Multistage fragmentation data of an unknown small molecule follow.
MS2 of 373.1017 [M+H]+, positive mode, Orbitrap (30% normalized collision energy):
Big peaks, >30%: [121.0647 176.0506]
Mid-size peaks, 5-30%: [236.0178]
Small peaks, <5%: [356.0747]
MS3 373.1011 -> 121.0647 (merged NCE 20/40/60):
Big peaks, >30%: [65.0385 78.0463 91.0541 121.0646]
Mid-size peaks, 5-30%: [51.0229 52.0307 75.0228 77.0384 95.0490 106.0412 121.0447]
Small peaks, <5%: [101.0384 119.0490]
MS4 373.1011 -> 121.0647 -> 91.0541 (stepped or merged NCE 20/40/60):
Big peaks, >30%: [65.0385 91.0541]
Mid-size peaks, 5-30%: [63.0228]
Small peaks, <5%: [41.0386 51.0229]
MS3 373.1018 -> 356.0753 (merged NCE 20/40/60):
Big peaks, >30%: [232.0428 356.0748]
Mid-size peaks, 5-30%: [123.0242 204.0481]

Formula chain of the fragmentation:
C19H18FN2O3S+ -(C11H9FN2O2S)-> C8H9O+ -(CH2O)-> C7H7+
C19H18FN2O3S+ -(H3N)-> C19H15FNO3S+
{"formula": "C19H17FN2O3S", "smiles": "COc1cccc(CNC(=O)CSc2ncc(-c3ccc(F)cc3)o2)c1"}
